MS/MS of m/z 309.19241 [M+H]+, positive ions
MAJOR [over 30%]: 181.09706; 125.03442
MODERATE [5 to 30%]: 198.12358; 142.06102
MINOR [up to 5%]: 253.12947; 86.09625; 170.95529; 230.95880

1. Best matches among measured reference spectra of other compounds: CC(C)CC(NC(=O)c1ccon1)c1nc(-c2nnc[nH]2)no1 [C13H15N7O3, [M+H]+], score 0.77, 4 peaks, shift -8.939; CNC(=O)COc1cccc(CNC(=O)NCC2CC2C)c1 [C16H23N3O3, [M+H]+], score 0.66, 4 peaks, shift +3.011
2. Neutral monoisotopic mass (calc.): 308.1848
3. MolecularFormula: C15H24N4O3
4. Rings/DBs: 6
5. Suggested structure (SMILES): O=C(NCc1cn(C(C)(C)C)c(=O)[nH]c1=O)NCC1CCC1
6. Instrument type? Orbitrap ID-X
7. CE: NCE 20
